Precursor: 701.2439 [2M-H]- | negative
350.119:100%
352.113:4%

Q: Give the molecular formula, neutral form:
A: C16H21N3O4S
Q: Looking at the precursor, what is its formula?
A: C32H41N6O8S2-
Q: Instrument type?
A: Bruker timsTOF Pro 2
Q: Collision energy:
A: 20 eV
Q: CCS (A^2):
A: 248.8
